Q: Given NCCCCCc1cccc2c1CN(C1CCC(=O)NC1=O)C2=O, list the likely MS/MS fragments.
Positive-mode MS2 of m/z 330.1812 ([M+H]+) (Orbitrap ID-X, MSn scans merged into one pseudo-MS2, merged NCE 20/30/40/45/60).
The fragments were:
MEDIUM (5 to 30%)	89.038 [C7H5+] 91.054 [C7H7+] 105.070 [C8H9+] 115.054 [C9H7+] 117.057 [C8H7N+] 117.070 [C9H9+] 118.065 [C8H8N+] 129.070 [C10H9+] 131.085 [C10H11+] 144.093 [C11H12+] 146.060 [C9H8NO+] 147.068 [C9H9NO+] 200.107 [C13H14NO+] 257.165 [C16H21N2O+] 285.160 [C17H21N2O2+]
LARGE (over 30%)	159.117 [C12H15+] 202.123 [C13H16NO+] 219.149 [C13H19N2O+] 330.182 [C18H24N3O3+]
